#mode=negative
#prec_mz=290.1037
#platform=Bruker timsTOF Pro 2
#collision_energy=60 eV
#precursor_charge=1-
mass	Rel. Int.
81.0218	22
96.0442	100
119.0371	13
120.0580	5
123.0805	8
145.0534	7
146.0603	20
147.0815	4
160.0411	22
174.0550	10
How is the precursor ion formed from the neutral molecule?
[M-H]-
Monoisotopic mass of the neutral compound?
291.1107
Annotated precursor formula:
C15H16NO5-
What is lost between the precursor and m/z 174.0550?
C5H8O3
Q: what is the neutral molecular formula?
C15H17NO5
How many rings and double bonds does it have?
8
Does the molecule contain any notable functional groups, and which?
carboxylic acid; amide; furan
Which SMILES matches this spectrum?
Cc1oc(C(C)C)cc1C(=O)NCc1ccc(C(=O)O)o1
Putative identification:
5-({[2-methyl-5-(propan-2-yl)furan-3-yl]formamido}methyl)furan-2-carboxylic acid
